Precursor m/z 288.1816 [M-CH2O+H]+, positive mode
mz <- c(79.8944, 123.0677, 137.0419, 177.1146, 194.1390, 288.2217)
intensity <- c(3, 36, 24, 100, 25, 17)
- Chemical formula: C16H23N5O2
- Functional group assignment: amide; methoxy; pyrrolidine; pyrimidine
- Top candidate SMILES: c1(N2CC(OC)CC2CNC(=O)C=C2CCC2)cc(N)ncn1
- Which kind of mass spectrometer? Bruker timsTOF Pro 2
- Collision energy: 40 eV
- CCS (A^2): 171.2
